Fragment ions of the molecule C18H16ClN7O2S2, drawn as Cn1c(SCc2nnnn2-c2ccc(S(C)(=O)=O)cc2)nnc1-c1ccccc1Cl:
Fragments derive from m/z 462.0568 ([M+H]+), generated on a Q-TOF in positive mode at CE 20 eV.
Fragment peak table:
TALL: 238.020 [C10H9ClN3S+], 209.038 | MEDIUM: 165.022, 226.020 [C9H9ClN3S+], 462.057 [C18H17ClN7O2S2+] | SHORT: 355.066, 225.012
